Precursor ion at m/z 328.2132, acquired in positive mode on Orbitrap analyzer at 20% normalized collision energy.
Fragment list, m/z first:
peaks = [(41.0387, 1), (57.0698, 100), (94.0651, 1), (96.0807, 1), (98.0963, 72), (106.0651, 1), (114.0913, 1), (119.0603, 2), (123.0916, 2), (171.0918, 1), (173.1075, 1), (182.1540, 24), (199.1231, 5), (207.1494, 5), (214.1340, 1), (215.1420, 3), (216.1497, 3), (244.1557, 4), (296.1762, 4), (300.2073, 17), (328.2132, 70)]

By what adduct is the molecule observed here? [M+H]+. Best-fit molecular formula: C18H25N5O. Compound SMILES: CC(C)(C)C(=O)N1CCC(Cn2cc(-c3ccccn3)nn2)CC1.
